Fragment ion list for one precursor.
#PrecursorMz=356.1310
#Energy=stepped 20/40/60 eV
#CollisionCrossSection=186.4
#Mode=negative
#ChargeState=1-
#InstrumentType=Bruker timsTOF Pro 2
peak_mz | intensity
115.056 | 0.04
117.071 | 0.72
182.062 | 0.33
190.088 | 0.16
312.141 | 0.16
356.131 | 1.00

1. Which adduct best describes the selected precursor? [M-H]-
2. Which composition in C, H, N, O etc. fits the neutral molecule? C20H20FNO4
3. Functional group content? carboxylic acid, amide, methoxy, benzene ring, pyrrolidine, aryl fluoride
4. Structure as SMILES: c1cccc(C2CN(C(=O)C(OC)c3ccc(F)cc3)CC2C(=O)O)c1
5. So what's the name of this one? (3S,4R)-1-[2-(4-fluorophenyl)-2-methoxyacetyl]-4-phenylpyrrolidine-3-carboxylic acid
